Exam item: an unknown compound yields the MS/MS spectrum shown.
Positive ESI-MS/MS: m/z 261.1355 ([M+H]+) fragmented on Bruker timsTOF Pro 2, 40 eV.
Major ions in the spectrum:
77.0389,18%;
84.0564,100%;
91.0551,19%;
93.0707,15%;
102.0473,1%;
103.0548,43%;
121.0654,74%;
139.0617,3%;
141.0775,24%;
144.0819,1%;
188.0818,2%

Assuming [M+H]+, subtracting the adduct gives 261.1355 - 1.0073 = 260.1282 Da for the neutral.
12 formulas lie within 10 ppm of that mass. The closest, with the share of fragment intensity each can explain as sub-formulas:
C10H17FN4O3 -0.9 ppm, 99%
C11H21N2O3P -2.9 ppm, 85%
C13H16N4O2 +3.5 ppm, 100%
C8H17ClN8 +6.7 ppm, 85%
C10H20N4O2S -9.5 ppm, 84%
Parsimony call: C13H16N4O2 (+3.5 ppm, RDBE 8) beats C10H17FN4O3, which covers the fragments equally but needs more heteroatom kinds.
Identify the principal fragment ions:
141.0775 C5H9N4O+, loss of C8H8O
139.0617 C5H7N4O+, loss of C8H10O
121.0654 C8H9O+, loss of C5H8N4O
103.0548 C8H7+, loss of C5H10N4O2
93.0707 C7H9+, loss of C6H8N4O2
91.0551 C7H7+, loss of C6H10N4O2; benzyl/tropylium
84.0564 C3H6N3+, loss of C10H11NO2
77.0389 C6H5+, loss of C7H12N4O2; phenyl
Fragment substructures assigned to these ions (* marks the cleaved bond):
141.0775 *N(C)C(=O)c1cnnn1C
139.0617 *N(C)C(=O)c1cnnn1C
121.0654 *C(C)c1cccc(O)c1
103.0548 *c1cccc(C(*)C)c1
Answer: C13H16N4O2, CC(c1cccc(O)c1)N(C)C(=O)c1cnnn1C
